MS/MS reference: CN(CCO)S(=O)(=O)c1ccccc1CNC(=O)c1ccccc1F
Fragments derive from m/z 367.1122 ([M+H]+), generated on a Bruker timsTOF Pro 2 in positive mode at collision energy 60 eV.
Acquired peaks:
```
(123.024 | 1.00)
(95.029 | 0.51)
(75.023 | 0.07)
(74.015 | 0.03)
```
